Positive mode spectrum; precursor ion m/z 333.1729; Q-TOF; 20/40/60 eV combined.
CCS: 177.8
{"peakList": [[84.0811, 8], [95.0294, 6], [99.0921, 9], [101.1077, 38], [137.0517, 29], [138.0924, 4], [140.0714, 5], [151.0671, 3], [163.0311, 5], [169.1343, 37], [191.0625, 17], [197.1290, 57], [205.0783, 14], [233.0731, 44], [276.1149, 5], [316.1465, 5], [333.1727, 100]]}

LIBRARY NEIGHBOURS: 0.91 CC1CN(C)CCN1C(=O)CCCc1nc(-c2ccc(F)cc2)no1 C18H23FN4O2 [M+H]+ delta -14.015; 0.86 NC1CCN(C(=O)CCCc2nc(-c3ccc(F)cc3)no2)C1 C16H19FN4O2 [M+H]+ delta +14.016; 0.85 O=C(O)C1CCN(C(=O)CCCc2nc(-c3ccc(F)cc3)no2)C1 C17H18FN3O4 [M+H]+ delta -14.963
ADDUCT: [M+H]+
NEUTRAL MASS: 332.1649
FORMULA: C17H21FN4O2
SMILES: CC1CN(C(=O)CCCc2nc(-c3ccc(F)cc3)no2)CCN1
